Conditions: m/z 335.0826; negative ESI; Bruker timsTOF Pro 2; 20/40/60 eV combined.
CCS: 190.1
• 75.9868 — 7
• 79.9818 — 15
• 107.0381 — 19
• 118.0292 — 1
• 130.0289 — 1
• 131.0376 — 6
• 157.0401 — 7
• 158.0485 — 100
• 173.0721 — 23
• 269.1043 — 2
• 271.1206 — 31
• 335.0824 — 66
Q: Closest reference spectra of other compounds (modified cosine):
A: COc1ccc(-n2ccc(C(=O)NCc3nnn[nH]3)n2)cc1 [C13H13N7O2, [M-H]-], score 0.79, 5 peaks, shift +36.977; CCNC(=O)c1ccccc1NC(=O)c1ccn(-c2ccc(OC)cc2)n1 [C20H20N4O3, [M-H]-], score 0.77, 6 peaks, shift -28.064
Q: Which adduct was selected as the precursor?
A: [M-H]-
Q: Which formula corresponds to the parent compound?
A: C14H16N4O4S
Q: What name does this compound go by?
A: 1-[1-(4-methoxyphenyl)-1H-pyrazole-3-carbonyl]azetidine-3-sulfonamide
Q: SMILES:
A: n1(-c2ccc(OC)cc2)ccc(C(=O)N2CC(S(N)(=O)=O)C2)n1
